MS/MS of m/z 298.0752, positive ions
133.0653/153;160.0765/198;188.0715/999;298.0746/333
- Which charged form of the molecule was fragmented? [M+H]+
- Which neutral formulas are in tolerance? C9H11F4N5S (+2.7 ppm), C13H15NO5S (+2.8 ppm), C10H14ClF2N3O3 (-4.2 ppm), C7H13F5N3O2P (+4.6 ppm), C13H16ClN3OS (-7.9 ppm); 43 CHNOPSFCl formulas within 10 ppm
- What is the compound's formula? C13H15NO5S
- Canonical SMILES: c1(-c2nc(CS(=O)(=O)CCO)co2)ccc(OC)cc1
- Instrument: Bruker timsTOF Pro 2
- Collision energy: 20 eV
- CCS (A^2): 165.4
